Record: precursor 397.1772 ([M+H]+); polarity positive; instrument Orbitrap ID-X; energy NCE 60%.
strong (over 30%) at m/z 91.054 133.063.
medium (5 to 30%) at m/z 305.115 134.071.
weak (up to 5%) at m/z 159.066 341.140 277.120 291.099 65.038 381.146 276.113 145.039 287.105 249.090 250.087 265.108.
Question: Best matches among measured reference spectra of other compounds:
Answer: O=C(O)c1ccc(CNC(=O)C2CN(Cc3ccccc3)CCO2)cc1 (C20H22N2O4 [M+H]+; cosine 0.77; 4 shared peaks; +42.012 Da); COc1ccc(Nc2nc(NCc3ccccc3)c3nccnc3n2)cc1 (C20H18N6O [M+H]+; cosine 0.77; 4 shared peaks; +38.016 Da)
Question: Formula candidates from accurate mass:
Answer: C23H20N6O (+0.2 ppm), C19H31ClF2O2S (-0.5 ppm), C20H21FN6O2 (-2.7 ppm), C21H25N4O2P (-4.0 ppm); 55 CHNOPSFCl formulas within 5 ppm
Question: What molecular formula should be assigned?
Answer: C23H20N6O
Question: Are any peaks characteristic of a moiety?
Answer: 91.054 = benzyl/tropylium
Question: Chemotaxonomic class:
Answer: Diazanaphthalenes / Benzodiazines
Question: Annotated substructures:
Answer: methoxy, benzene ring, imidazole, pyrimidine
Question: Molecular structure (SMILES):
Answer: COc1cccc2c(NCc3ccccc3)nc(-n3c(N)nc4ccccc43)nc12
